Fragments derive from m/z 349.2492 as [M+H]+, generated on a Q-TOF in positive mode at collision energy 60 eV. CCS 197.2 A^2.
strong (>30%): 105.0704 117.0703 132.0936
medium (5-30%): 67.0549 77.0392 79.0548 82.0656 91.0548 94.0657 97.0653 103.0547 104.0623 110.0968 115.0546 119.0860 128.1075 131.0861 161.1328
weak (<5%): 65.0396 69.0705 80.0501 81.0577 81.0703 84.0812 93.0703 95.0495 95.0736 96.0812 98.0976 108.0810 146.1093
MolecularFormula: C20H32N2O3. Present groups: alcohol, urea, benzene ring. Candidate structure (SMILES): CCC(C)(C)c1ccc(CNC(=O)N(C)CC2(O)CCOCC2)cc1.
